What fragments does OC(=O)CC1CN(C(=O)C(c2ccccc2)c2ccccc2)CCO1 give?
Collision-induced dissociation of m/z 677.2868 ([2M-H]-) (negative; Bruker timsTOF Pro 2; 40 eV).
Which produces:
144.0650:19 167.0878:4 294.1484:3 338.1388:100
Ion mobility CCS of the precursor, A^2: 255.3
